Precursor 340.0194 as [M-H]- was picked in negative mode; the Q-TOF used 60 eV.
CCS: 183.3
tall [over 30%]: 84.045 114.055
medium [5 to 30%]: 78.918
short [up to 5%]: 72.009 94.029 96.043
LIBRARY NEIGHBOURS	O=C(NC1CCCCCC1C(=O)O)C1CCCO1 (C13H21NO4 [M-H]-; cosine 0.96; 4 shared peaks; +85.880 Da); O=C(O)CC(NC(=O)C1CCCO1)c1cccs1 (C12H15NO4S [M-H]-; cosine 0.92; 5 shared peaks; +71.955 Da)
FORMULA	C14H16BrNO4
SMILES	O=C(O)CC(NC(=O)C1CCCO1)c1cccc(Br)c1
